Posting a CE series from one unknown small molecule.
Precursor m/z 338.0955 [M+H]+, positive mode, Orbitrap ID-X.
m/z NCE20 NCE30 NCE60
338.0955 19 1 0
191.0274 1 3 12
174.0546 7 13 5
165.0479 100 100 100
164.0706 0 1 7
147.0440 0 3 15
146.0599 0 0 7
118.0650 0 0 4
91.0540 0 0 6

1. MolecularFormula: C18H15N3O2S
2. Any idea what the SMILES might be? Cc1ccc2nc(NC(=O)Cc3noc4ccc(C)cc34)sc2c1
3. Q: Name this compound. 2-(5-methyl-1,2-benzisoxazol-3-yl)-N-(6-methyl-1,3-benzothiazol-2-yl)acetamide
